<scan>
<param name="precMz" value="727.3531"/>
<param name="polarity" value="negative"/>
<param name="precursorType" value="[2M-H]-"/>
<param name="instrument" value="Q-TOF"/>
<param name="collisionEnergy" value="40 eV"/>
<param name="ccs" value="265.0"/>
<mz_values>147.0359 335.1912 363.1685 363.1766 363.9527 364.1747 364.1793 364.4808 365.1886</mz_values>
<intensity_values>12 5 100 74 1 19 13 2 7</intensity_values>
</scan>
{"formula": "C22H24N2O3", "precursor_ion": "C44H47N4O6-", "rdbe": "12"}
